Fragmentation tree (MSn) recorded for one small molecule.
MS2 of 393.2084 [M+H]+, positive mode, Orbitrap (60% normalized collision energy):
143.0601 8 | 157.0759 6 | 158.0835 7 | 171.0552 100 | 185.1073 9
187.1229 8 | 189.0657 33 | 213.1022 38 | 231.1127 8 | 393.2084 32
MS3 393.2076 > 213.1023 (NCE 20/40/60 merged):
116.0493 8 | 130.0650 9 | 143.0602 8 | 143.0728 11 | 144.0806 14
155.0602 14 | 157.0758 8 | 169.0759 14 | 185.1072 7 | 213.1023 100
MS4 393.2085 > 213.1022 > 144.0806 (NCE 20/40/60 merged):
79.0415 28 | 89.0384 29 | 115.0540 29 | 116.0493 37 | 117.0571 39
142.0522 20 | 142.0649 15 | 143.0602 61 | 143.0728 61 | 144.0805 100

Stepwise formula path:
C23H26FN4O+ -(C10H13FN2)-> C13H13N2O+ -(C3H3NO)-> C10H10N+
Formula: C23H25FN4O
Name: 1-(4-FLUOROPHENYL)-4-[1-PROPYL-4-(PYRIDIN-4-YL)-1H-PYRROLE-2-CARBONYL]PIPERAZINE
Smiles: CCCn1cc(-c2ccncc2)cc1C(=O)N1CCN(c2ccc(F)cc2)CC1
